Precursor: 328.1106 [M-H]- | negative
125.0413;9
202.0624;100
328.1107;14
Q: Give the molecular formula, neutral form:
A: C17H16FN3O3
Q: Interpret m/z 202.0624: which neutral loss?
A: C7H7FO
Q: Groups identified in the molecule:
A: amide, lactam, benzene ring, pyridine, aryl fluoride
Q: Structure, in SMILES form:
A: Cc1ccnc2c1NC(=O)CN2C(=O)COc1cc(C)ccc1F
Q: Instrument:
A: Bruker timsTOF Pro 2
Q: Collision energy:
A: 20 eV
Q: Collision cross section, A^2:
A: 175.1
